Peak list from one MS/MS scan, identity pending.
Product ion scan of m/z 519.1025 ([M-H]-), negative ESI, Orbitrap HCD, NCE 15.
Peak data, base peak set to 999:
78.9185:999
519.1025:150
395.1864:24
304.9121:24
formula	C26H25BrN4O3
groups	carboxylic acid; ketone; aniline nitrogen; benzene ring; pyridine
name	Zaurategrast
smiles	O=C(O)C(Cc1ccc(Nc2nccc3ccncc23)cc1)NC1=C(Br)C(=O)C12CCCCC2
